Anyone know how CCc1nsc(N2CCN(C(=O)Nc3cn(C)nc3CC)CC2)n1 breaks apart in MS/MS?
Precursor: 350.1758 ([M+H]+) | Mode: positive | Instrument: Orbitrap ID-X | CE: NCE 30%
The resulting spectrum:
strong (>30%): 199.1015 [C8H15N4S+] 152.0820 [C7H10N3O+] 225.0809 [C9H13N4OS+]
medium (5-30%): 156.0591 [C6H10N3S+]
weak (<5%): 183.0702 [C7H11N4S+] 70.0652 [C4H8N+] 144.0592 [C5H10N3S+] 143.0276 127.0327 [C5H7N2S+] 170.0386 117.0483
